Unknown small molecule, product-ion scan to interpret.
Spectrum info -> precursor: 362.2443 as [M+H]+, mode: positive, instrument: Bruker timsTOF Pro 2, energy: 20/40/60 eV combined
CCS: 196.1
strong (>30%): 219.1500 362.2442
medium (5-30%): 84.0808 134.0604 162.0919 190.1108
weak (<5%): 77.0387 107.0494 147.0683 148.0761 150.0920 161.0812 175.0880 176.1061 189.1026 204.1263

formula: C20H31N3O3
smiles: COc1cccc(N2CCN(C(C)C(=O)N3CC(C)OC(C)C3)CC2)c1
